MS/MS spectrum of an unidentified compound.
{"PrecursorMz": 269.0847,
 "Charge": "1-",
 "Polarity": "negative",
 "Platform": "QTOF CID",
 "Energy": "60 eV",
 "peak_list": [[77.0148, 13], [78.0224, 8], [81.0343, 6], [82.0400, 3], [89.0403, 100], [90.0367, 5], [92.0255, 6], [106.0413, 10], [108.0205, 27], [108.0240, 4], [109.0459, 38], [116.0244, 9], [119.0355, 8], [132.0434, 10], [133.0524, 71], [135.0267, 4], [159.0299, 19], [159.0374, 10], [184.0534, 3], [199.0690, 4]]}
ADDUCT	[M-H]-
NEUTRAL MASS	270.0917
PRECURSOR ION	C14H10FN4O-
FRAGMENTS	135.0267 C8H4FO-; 133.0524 C6H5N4-; 116.0244 C6H2N3-; 109.0459 C7H6F-; 108.0240 C6H3FN-
FORMULA	C14H11FN4O
RDBE	11
GROUPS	amide, benzene ring, pyridine, aryl fluoride
SMILES	Cc1cc(F)ccc1C(=O)Nc1ccc2nncn2c1
NAME	4-fluoro-2-methyl-N-{[1,2,4]triazolo[4,3-a]pyridin-6-yl}benzamide
